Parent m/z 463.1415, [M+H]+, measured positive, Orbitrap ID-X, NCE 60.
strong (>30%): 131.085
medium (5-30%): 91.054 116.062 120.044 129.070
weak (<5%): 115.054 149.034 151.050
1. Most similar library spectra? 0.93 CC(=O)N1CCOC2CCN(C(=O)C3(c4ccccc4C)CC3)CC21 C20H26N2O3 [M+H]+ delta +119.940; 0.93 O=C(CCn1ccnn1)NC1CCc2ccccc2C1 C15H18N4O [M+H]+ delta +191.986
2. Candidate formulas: C15H21F2N8O5P (+0.4 ppm), C18H26F4O7S (+1.5 ppm), C14H20F2N10O4S (-3.4 ppm), C24H22N4O4S (-4.2 ppm), C11H23F5N6O6S (+4.8 ppm); 169 CHNOPSFCl formulas within 5 ppm
3. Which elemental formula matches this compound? C24H22N4O4S
4. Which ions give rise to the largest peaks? 131.085 C10H11+, 116.062 C9H8+, 91.054 C7H7+
5. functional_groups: amide; aniline nitrogen; sulfonamide; benzene ring; imidazole
6. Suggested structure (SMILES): O=C(NCc1ccc2c(c1)CCC2)c1ccc(NS(=O)(=O)c2ccc3[nH]c(=O)[nH]c3c2)cc1
